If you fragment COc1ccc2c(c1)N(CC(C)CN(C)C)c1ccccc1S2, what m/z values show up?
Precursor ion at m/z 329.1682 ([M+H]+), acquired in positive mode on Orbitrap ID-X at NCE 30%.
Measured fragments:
58.0651:65[C3H8N+] 100.1120:100[C6H14N+] 242.0635:10[C14H12NOS+] 284.1104:3[C17H18NOS+] 329.1683:5[C19H25N2OS+]
